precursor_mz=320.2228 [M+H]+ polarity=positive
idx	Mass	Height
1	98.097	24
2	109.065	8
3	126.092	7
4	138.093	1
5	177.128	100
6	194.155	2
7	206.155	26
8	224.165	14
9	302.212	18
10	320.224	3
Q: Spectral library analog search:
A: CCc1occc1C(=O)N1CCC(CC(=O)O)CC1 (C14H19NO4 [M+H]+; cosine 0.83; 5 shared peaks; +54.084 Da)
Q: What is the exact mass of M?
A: 319.2147
Q: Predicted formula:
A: C19H29NO3
Q: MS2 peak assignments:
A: 302.212 C19H28NO2+; 224.165 C13H22NO2+; 206.155 C13H20NO+; 177.128 C12H17O+; 126.092 C7H12NO+; 109.065 C7H9O+; 98.097 C6H12N+
Q: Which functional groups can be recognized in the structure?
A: amide; alcohol; piperidine; furan
Q: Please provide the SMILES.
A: CCc1ccc(C2CC(C)CCN2C(=O)CC2(O)CCCC2)o1
Q: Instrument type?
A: Bruker timsTOF Pro 2
Q: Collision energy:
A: 20 eV
Q: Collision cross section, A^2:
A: 178.3
